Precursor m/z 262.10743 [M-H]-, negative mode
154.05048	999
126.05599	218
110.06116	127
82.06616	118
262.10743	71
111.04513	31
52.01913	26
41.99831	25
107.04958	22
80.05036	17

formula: C14H17NO4
fragments: 154.05048 C7H8NO3-, 126.05599 C6H8NO2-, 110.06116 C6H8NO-
name: (S)-1-N-Cbz-Pipecolinic acid
smiles: O=C(O)C1CCCCN1C(=O)OCc1ccccc1
instrument: Orbitrap ID-X, MSn scans merged into one pseudo-MS2
collision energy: merged NCE 15/20/40/60
